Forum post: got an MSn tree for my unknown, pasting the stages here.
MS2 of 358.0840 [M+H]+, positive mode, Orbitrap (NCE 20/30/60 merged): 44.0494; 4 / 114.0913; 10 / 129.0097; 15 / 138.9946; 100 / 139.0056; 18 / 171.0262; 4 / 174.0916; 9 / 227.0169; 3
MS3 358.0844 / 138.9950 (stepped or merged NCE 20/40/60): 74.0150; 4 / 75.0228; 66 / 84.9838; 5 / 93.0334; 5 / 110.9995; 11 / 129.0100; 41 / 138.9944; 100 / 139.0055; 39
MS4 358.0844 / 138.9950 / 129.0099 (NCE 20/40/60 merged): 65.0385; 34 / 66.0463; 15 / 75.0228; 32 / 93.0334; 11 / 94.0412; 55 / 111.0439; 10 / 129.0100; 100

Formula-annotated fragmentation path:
C19H17ClNO4+, minus C12H13NO3 gives C7H4ClO+
Q: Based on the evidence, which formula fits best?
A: C19H16ClNO4
Q: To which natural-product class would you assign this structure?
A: Alkaloids; Tryptophan alkaloids; Carboline alkaloids
Q: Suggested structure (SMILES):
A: COc1ccc2c(c1)c(CC(=O)O)c(C)n2C(=O)c1ccc(Cl)cc1
Q: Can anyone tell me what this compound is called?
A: indomethacin
Q: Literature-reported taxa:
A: Penicillium purpurogenum, Penicillium chrysogenum
